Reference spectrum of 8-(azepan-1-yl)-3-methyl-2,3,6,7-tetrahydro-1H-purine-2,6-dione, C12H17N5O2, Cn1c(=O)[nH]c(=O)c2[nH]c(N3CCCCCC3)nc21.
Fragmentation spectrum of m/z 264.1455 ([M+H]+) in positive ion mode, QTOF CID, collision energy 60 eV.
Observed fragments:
mz,intensity
67.029,117
69.045,206
81.070,142
83.060,204
93.044,99
98.070,93
98.096,288
107.012,172
108.056,163
109.077,110
122.037,697
125.108,999
136.037,143
136.086,101
137.047,607
139.072,99
163.061,554
206.115,145
CCS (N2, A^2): 163.8
